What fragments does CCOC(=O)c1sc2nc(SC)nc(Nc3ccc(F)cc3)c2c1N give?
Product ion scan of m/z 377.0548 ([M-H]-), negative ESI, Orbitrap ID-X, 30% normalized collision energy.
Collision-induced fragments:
          mz      int [%]
-------------------------
    255.0136           12
    256.0216            6
    303.0170          100
    305.0329            3
    331.0120           67
    349.0226           48
    377.0541           34
